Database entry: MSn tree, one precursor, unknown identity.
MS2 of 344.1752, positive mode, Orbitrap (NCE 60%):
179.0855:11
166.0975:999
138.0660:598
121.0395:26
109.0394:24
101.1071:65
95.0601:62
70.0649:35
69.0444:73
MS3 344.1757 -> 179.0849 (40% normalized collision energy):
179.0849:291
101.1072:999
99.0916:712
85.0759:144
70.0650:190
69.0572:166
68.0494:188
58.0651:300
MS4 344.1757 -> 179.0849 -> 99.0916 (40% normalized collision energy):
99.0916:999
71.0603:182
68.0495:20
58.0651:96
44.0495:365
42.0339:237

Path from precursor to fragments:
C14H26N5O3S+ -(C8H11N3O)-> C6H15N2O2S+ -(CH4O2S)-> C5H11N2+
{"adduct": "[M+H]+", "formula": "C14H25N5O3S", "smiles": "CCn1nc(C)c(NC(=O)N2CCCN(S(C)(=O)=O)CC2)c1C"}
